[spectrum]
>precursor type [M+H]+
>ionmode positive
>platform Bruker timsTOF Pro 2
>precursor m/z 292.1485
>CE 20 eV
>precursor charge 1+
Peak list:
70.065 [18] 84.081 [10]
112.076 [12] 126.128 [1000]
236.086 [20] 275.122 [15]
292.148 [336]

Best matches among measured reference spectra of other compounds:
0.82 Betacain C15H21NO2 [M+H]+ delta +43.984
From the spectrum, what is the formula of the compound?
C15H21N3OS
Main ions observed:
126.128 C8H16N+
Name:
N-(3-cyanothiophen-2-yl)-3-[cyclopropyl(2-methylpropyl)amino]propanamide
In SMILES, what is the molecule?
CC(C)CN(CCC(=O)Nc1sccc1C#N)C1CC1
